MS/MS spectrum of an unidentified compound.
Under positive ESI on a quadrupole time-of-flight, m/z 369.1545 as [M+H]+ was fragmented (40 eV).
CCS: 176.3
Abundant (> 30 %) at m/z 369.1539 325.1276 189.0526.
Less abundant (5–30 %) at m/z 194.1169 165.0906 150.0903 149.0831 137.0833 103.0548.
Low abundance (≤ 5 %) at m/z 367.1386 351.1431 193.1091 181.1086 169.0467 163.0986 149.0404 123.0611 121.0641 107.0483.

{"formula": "C17H19F3N4O2", "smiles": "FC(F)(F)Oc1ccc(CCNc2ccnc(N3CCOCC3)n2)cc1"}
